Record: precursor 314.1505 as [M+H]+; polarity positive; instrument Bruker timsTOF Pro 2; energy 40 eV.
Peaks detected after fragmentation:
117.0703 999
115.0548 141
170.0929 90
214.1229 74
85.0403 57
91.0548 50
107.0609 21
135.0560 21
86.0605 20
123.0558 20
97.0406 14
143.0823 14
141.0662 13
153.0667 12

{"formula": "C17H19N3O3", "smiles": "O=C(NC1COCC1Oc1cn[nH]c1)C1Cc2ccccc2C1"}
